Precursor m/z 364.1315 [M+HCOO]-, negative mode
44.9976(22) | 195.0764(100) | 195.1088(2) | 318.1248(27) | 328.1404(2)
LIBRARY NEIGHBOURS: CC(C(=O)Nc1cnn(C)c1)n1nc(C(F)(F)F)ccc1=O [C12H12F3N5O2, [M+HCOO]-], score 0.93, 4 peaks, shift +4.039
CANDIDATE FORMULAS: C16H18FN3O3 (+0.2 ppm), C12H17N9S (+1.7 ppm), C13H22ClF4NO (+2.2 ppm), C11H18F5N3O2 (+4.3 ppm); 22 CHNOPSFCl formulas within 5 ppm
FORMULA: C16H18FN3O3
GROUPS: amide; lactam; benzene ring; aryl fluoride
SMILES: O=C(NCC(=O)N1CCC1)C1CC(=O)N(c2ccc(F)cc2)C1
INSTRUMENT: Orbitrap ID-X
COLLISION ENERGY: 15% (normalized)
